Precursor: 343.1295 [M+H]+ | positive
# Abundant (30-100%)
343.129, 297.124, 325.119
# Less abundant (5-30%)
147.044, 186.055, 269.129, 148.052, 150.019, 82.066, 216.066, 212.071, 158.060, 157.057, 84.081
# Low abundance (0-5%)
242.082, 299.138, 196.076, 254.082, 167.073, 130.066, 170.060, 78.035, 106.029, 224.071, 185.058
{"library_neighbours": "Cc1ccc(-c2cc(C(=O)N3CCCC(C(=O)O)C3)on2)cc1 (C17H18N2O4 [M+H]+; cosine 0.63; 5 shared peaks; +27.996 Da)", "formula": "C18H18N2O5", "fragments": "325.119 C18H17N2O4+, 297.124 C17H17N2O3+, 269.129 C16H17N2O2+, 186.055 C11H8NO2+, 150.019 C7H4NO3+, 148.052 C9H8O2+, 147.044 C9H7O2+, 82.066 C5H8N+", "smiles": "CCN(CC1COc2ccccc2O1)C(=O)c1ccc(C(=O)O)nc1", "name": "5-{[(2,3-dihydro-1,4-benzodioxin-2-yl)methyl](ethyl)carbamoyl}pyridine-2-carboxylic acid", "instrument": "Bruker timsTOF Pro 2", "collision_energy": "20/40/60 eV combined", "ccs": "172.6"}
